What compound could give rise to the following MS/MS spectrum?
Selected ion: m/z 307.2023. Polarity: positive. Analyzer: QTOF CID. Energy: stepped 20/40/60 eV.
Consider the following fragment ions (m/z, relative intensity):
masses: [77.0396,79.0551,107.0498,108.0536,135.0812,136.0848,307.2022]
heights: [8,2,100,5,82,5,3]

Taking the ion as [M+H]+, the neutral mass is 307.2023 - 1.0073 = 306.1950 Da.
Entry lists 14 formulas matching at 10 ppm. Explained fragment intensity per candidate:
C14H27FN2O4 -1.5 ppm, 9%
C17H26N2O3 +2.2 ppm, 100%
C15H23FN6 -5.9 ppm, 95%
C10H23FN8O2 +7.3 ppm, 10%
Selected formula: C17H26N2O3 (error +2.2 ppm, RDBE 6).
Explained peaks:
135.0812 C9H11O+, loss of C8H16N2O2
107.0498 C7H7O+, loss of C10H20N2O2; hydroxybenzyl
77.0396 C6H5+, loss of C11H22N2O3; phenyl
Give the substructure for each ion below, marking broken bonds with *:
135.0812 *Cc1ccc(OCC)cc1
77.0396 *c1ccc(*)cc1
The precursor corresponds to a C17H26N2O3 species with structure CCOc1ccc(CN2CCN(C(CC)C(=O)O)CC2)cc1.
